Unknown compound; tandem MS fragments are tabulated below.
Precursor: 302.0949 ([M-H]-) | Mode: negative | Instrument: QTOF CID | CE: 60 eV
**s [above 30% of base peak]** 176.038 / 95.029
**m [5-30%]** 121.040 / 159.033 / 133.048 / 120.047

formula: C15H14FN3O3
smiles: NC(=O)C1CCC1C(=O)Nc1cc(-c2ccc(F)cc2)on1
